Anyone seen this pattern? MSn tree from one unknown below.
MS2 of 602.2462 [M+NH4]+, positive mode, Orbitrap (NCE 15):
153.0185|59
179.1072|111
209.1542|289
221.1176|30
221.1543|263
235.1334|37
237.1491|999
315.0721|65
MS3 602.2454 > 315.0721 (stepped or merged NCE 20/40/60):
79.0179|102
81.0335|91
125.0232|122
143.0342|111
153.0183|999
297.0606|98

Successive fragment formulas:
C27H40NO14+ -(C14H25NO5)-> C13H15O9+
{"formula": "C27H36O14", "smiles": "CC(C)(O)C=C1C(=O)C(C)(C)C(=O)C(C)(C)C1(O)OC1OC(COC(=O)c2cc(O)c(O)c(O)c2)C(O)C(O)C1O"}
